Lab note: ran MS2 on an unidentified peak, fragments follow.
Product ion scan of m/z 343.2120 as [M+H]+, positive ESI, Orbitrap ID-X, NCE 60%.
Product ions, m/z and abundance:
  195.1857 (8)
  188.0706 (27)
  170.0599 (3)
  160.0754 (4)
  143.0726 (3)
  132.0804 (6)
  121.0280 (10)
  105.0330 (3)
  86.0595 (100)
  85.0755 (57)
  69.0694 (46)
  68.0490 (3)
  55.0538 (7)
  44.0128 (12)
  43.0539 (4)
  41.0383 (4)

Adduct [M+H]+ -> M = 343.2120 - 1.0073 = 342.2047 Da
The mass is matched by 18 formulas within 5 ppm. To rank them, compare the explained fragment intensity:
C19H26N4O2 -2.5 ppm, 100%
C11H28ClFN8O -3.3 ppm, 91%
C9H24F2N10O2 -1.3 ppm, 90%
C10H28FN8O2P -2.8 ppm, 90%
C12H23FN10O +2.0 ppm, 87%
Assigned: C19H26N4O2; ppm error -2.5; rings + double bonds 9.
Fragment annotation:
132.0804 C9H10N+, loss of C10H17N3O2
86.0595 C4H8NO+, loss of C15H19N3O
69.0694 C5H9+, loss of C14H18N4O2
55.0538 C4H7+, loss of C15H20N4O2
44.0128 CH2NO+, loss of C18H25N3O
43.0539 C3H7+, loss of C16H20N4O2
41.0383 C3H5+, loss of C16H22N4O2
Possible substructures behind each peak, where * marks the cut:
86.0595 *CCCC(=O)N*
Compound: CC1CCCC(NC(=O)CCCn2nnc3ccccc3c2=O)C1C; Formula: C19H26N4O2
